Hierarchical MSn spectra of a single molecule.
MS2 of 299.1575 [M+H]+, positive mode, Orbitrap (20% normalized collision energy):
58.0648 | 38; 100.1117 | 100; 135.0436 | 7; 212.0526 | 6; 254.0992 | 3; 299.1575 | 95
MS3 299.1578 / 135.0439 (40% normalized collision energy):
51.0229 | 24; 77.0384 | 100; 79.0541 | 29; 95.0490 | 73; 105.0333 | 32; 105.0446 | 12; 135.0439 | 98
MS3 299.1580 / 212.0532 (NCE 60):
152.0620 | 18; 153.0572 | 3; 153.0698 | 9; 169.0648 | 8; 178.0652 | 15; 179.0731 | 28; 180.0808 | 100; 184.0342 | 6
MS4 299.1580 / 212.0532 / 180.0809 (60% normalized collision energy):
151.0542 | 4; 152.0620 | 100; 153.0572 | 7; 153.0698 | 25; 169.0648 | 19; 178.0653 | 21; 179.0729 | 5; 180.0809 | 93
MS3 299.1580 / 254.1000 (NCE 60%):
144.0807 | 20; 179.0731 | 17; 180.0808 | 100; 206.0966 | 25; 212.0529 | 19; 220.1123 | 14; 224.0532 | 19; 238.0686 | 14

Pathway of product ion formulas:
C18H23N2S+, minus C5H13N gives C13H10NS+, minus S gives C13H10N+
C18H23N2S+, minus C2H7N gives C16H16NS+
Q: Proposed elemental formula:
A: C18H22N2S
Q: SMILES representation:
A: CC(CN(C)C)CN1c2ccccc2Sc2ccccc21
Q: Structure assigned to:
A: trimeprazine
